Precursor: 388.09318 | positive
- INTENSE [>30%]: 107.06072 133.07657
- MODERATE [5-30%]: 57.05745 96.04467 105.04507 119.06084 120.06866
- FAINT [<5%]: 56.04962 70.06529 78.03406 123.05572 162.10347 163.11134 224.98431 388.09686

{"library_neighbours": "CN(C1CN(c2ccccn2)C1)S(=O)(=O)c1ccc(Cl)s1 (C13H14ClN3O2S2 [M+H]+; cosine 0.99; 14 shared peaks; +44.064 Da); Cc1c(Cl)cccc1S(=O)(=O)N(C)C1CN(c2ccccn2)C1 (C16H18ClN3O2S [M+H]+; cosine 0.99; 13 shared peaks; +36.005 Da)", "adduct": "[M+H]+", "formula": "C16H16F3N3O3S", "fragments": "133.07657 C8H9N2+, 120.06866 C7H8N2+, 119.06084 C7H7N2+, 107.06072 C6H7N2+, 57.05745 C3H7N+", "name": "N-methyl-N-[1-(pyridin-2-yl)azetidin-3-yl]-2-(trifluoromethoxy)benzene-1-sulfonamide", "smiles": "CN(C1CN(c2ccccn2)C1)S(=O)(=O)c1ccccc1OC(F)(F)F", "instrument": "Orbitrap ID-X", "collision_energy": "NCE 45%"}
